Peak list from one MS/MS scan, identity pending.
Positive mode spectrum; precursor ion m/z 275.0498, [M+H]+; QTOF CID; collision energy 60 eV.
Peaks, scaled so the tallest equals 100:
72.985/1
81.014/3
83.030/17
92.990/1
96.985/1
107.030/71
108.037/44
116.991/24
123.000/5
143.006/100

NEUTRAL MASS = 274.0422
FORMULA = C13H8ClFN4
RDBE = 11
GROUPS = nitrile; benzene ring; imidazole; pyrazole; aryl fluoride; aryl chloride
SMILES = N#Cc1cnn2ccn(Cc3cc(F)ccc3Cl)c12
NAME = 1-[(2-chloro-5-fluorophenyl)methyl]-1H-pyrazolo[1,5-a]imidazole-7-carbonitrile
